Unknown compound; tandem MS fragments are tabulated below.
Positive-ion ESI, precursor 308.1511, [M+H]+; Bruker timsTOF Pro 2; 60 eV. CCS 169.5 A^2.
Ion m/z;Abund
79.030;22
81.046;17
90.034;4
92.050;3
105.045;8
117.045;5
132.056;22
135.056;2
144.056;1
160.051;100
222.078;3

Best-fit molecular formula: C17H17N5O. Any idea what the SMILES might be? O=C(Nc1nc2ccccc2n1C1CCCC1)c1cnccn1.
